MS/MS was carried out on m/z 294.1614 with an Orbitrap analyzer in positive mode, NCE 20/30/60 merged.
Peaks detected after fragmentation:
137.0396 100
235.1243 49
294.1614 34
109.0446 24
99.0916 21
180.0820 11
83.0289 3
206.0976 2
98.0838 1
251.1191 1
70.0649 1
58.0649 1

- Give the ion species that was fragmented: [M+H]+
- So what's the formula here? C15H20FN3O2
- Compound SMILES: CNC(=O)CN1CCN(C(=O)c2cc(C)ccc2F)CC1
